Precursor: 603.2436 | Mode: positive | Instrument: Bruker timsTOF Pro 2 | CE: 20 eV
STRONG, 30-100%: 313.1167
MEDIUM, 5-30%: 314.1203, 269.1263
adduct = [2M+Na]+
neutral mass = 290.1267
formula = C15H18N2O4
smiles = O=C(O)c1cc(C(=O)N(CC2CCOC2)C2CC2)ccn1
